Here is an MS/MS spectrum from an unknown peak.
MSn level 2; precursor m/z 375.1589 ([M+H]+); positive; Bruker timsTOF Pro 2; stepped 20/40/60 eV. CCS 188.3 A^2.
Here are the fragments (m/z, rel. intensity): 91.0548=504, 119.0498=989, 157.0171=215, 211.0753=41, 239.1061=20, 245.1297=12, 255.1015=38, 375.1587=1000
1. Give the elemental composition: C19H23ClN4O2
2. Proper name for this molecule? 1-(4-chloro-1,5-dimethyl-1H-pyrazole-3-carbonyl)-4-(3-methylbenzoyl)-1,4-diazepane
3. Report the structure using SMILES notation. N1(C(=O)c2cccc(C)c2)CCCN(C(=O)c2nn(C)c(C)c2Cl)CC1
